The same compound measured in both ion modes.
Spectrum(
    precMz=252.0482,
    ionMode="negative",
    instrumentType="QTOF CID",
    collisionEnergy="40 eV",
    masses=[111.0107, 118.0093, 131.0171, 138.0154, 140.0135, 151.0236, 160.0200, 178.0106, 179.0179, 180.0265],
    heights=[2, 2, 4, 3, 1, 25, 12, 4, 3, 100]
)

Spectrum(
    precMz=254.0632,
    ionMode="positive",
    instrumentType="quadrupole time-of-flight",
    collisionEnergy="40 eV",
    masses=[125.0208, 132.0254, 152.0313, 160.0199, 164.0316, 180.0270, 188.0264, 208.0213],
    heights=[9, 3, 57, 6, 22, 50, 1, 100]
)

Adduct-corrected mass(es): 253.0555 from 252.0482 as [M-H]-; 253.0559 from 254.0632 as [M+H]+.
formula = C12H9F2NO3
fragments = from the [M-H]- precursor, 180.0265 C9H4F2NO-, 178.0106 C9H2F2NO-, 160.0200 C9H3FNO-, 151.0236 C8H3F2N-
smiles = CCOC(=O)c1cnc2c(F)cc(F)cc2c1O
name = ethyl 6,8-difluoro-4-hydroxyquinoline-3-carboxylate
